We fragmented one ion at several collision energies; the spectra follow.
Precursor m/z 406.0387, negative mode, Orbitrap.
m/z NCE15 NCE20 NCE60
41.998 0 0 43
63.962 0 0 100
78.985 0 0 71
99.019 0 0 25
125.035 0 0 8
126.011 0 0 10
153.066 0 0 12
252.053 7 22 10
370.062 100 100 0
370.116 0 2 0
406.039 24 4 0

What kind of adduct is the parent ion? [M+Cl]-. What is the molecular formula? C15H18ClN3O4S. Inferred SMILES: O=C(CN1CCN(c2cccc(Cl)c2)C1=O)NC1CCS(=O)(=O)C1.
